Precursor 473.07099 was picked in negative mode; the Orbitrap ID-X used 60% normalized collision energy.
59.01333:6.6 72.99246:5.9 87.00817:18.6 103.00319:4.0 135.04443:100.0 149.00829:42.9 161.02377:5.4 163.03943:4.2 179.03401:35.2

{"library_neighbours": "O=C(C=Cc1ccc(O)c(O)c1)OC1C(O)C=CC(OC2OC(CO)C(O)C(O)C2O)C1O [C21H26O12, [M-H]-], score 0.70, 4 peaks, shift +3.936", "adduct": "[M-H]-", "candidate_formulas": "C17H18ClF2N6O4P (-0.2 ppm), C11H28ClN4O8PS2 (+1.7 ppm), C22H18O12 (-3.3 ppm), C10H25Cl2FN8O4S2 (-3.9 ppm), C23H13F2N6O2P (-4.9 ppm); 233 CHNOPSFCl formulas within 5 ppm", "formula": "C22H18O12", "fragments": "179.03401 C9H7O4-; 163.03943 C9H7O3-; 161.02377 C9H5O3-; 149.00829 C4H5O6-; 135.04443 C8H7O2-; 87.00817 C3H3O3-; 72.99246 C2HO3-; 59.01333 C2H3O2-", "class": "Tetracarboxylic acids and derivatives", "name": "Chicoric acid", "smiles": "O=C(C=Cc1ccc(O)c(O)c1)OC(C(=O)O)C(OC(=O)C=Cc1ccc(O)c(O)c1)C(=O)O", "main_genus": "Echinacea"}
